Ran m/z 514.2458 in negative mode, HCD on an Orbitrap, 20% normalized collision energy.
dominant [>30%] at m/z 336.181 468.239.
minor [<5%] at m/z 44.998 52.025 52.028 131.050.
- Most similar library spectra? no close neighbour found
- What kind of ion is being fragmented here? [M+HCOO]-
- What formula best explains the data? C28H31N5O2
- Double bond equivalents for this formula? 16
- Structure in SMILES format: CC1(C)C(=O)N(C2CCc3c(O)cccc32)c2nc(Nc3cccc(CN4CCCC4)c3)ncc21
